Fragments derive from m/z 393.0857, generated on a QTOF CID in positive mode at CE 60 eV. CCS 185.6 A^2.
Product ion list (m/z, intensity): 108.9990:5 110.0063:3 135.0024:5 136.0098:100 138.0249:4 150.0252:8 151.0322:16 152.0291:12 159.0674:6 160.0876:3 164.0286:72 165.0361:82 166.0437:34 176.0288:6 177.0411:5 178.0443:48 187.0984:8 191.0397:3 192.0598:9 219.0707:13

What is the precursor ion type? [M+H]+. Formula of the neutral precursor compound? C17H17FN4O2S2. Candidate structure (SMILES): Cc1c(F)cccc1S(=O)(=O)N1CCN(c2ncnc3ccsc23)CC1.
